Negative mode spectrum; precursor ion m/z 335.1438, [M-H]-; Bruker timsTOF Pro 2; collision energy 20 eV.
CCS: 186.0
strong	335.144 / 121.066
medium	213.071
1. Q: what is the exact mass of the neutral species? 336.1508
2. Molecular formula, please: C17H24N2O3S
3. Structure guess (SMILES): CSCCC1NC(=O)N(CCCOc2cc(C)ccc2C)C1=O
4. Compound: 3-[3-(2,5-dimethylphenoxy)propyl]-5-[2-(methylsulfanyl)ethyl]imidazolidine-2,4-dione
